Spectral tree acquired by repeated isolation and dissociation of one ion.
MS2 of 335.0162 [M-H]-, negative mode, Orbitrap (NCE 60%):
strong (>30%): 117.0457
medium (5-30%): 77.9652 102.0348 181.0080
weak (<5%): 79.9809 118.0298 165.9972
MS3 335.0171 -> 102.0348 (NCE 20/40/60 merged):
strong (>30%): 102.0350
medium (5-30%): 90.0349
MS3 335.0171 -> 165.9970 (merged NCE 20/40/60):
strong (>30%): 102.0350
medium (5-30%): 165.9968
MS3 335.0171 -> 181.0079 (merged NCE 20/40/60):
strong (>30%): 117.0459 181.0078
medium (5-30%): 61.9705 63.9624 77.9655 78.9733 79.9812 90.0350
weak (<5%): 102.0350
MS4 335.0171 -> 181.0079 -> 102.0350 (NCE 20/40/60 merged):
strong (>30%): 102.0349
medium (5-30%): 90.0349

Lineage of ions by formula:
C14H11N2O4S2- -(C7H7NO4S2)-> C7H4N-
C14H11N2O4S2- -(C7H7NO2S)-> C7H4NO2S-
C14H11N2O4S2- -(C7H6O2S)-> C7H5N2O2S- -(HNO2S)-> C7H4N-
Chemical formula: C14H12N2O4S2
Enter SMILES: N#Cc1cccc(S(=O)(=O)NC(CC(=O)O)c2ccsc2)c1
